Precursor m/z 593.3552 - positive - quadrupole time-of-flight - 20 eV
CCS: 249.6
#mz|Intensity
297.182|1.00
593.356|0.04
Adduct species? [2M+H]+. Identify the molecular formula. C15H24N2O4. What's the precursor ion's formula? C30H49N4O8+. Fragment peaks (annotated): 297.182 C15H25N2O4+. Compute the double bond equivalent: 5.
